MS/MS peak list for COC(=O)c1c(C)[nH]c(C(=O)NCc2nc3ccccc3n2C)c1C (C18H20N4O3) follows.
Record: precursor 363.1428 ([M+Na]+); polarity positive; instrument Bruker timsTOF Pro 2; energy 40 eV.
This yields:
{84.080|31, 85.064|21, 149.068|21, 149.073|100 "C8H9N2O+", 192.141|13, 232.149|20}
CCS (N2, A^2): 195.8
